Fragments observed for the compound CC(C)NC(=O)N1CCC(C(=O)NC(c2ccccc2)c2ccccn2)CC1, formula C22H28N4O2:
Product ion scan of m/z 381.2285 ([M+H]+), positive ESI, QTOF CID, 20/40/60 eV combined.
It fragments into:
s (over 30%): m/z 168.081
m (5 to 30%): m/z 112.076 167.073 322.156 381.229
w (up to 5%): m/z 84.081 211.087 296.176
